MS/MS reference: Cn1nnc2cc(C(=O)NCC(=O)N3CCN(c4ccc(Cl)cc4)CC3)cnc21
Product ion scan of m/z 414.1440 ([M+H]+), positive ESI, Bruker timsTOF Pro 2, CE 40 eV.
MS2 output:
strong (>30%): 133.040 161.047 [C7H5N4O+] 197.085 [C10H14ClN2+]
medium (5-30%): 105.046 [C6H5N2+] 119.074 [C8H9N+] 154.042 [C8H9ClN+] 190.073 [C8H8N5O+] 195.070 [C10H12ClN2+]
weak (<5%): 78.034 [C5H4N+] 106.029 [C6H4NO+] 162.116 [C10H14N2+]
Collision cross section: 198.9
